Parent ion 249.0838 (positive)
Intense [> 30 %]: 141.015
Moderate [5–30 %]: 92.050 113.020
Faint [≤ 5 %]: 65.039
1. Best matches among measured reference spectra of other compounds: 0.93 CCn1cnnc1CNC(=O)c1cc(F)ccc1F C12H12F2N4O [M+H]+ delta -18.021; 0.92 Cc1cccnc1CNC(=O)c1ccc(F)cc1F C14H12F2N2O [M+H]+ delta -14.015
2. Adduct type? [M+H]+
3. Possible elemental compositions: C13H10F2N2O (+1.6 ppm), C5H14F2N4O3S (+4.3 ppm), C9H17N2O2PS (+6.8 ppm), C8H13FN4O2S (+8.9 ppm); 19 CHNOPSFCl formulas within 10 ppm
4. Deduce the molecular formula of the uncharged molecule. C13H10F2N2O
5. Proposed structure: O=C(NCc1ccccn1)c1ccc(F)cc1F
6. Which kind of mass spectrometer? Bruker timsTOF Pro 2
7. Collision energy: 40 eV
8. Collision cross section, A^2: 150.1
